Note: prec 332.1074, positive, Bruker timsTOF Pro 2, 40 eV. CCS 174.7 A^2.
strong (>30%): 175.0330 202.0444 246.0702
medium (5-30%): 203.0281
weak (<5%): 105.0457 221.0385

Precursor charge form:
[M+H]+
What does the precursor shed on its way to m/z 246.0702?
C4H6O2
Deduce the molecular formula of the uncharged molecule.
C16H17N3O3S
Report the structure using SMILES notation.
c1(CC(=O)NCCOC(=O)C2CC2)csc(-c2ccccn2)n1
Can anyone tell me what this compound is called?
2-{2-[2-(pyridin-2-yl)-1,3-thiazol-4-yl]acetamido}ethyl cyclopropanecarboxylate
